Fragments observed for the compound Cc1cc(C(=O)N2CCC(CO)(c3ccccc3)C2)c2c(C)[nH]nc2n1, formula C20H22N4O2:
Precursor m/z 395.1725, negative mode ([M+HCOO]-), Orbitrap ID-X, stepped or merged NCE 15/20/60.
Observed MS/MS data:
peak 349.1669 100, peak 44.9978 78, peak 146.0726 54
peak 319.1567 15, peak 41.9983 4, peak 142.0052 4
peak 189.0791 3, peak 201.0786 2
